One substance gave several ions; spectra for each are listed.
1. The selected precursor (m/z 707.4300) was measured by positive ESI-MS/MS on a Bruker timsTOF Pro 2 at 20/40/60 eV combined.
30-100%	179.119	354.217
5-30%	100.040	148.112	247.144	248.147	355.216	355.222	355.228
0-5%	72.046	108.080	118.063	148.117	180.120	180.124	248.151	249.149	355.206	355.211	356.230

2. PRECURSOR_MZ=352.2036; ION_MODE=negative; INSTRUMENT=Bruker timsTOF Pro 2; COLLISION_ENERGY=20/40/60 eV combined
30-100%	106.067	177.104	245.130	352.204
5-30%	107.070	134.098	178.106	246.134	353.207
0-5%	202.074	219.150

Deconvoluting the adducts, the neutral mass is 353.2114 from 707.4300 as [2M+H]+, 353.2109 from 352.2036 as [M-H]-.
formula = C21H27N3O2
fragments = from the [M-H]- precursor, 245.130 C14H17N2O2-, 219.150 C13H19N2O-, 177.104 C10H13N2O-, 134.098 C9H12N-, 106.067 C7H8N-
smiles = Cc1ccc(NC(=O)CN(C)C(=O)CNc2ccccc2C(C)C)cc1
